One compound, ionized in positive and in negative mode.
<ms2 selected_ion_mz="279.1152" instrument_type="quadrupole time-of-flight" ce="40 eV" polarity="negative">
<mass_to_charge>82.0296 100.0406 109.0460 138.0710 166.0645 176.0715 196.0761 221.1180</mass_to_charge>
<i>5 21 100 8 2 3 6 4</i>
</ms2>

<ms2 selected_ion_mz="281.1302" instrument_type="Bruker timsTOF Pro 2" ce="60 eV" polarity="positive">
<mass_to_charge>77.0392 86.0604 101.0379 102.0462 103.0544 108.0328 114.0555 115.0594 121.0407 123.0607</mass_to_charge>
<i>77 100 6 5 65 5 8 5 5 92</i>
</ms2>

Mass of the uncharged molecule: 280.1225 from 279.1152 as [M-H]-, 280.1229 from 281.1302 as [M+H]+.
{"formula": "C14H17FN2O3", "fragments": "from the [M-H]- precursor, 138.0710 C8H9FN-, 109.0460 C7H6F-, 100.0406 C4H6NO2-, 82.0296 C4H4NO-", "smiles": "Cc1ccc(CNC(=O)CN2CCOCC2=O)cc1F"}
